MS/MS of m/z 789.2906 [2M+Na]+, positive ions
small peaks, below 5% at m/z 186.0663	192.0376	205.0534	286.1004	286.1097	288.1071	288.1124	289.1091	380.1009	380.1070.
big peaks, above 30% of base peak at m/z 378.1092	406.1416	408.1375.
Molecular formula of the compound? C20H22ClN5O
Label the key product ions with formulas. 378.1092 C18H18ClN5NaO+
In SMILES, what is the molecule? CCc1nnc(C23CCC2CCN3Cc2ccn(-c3ccc(Cl)cc3)n2)o1
MS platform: Bruker timsTOF Pro 2
CE: 60 eV
Collision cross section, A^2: 259.1
